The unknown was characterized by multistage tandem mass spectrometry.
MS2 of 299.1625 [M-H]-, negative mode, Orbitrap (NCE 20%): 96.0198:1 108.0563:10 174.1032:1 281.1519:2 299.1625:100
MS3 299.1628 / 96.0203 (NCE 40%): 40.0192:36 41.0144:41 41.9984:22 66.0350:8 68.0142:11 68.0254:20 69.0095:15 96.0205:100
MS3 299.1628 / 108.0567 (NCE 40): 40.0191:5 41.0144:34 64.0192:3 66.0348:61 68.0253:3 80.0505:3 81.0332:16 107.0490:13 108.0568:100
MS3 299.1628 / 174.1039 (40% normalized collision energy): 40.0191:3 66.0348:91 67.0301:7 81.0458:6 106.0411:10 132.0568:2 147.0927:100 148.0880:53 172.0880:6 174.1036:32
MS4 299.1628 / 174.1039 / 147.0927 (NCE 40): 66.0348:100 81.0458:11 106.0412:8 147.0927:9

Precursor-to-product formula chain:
C15H19N6O-, minus C12H17N3 gives C3H2N3O-
C15H19N6O-, minus C10H13N3O gives C5H6N3-
C15H19N6O-, minus C5H7N3O gives C10H12N3-, minus CHN gives C9H11N2-
Formula: C15H20N6O
Smiles: Cc1cc(NCC2CCC(c3ncn[nH]3)O2)nc(C2CC2)n1
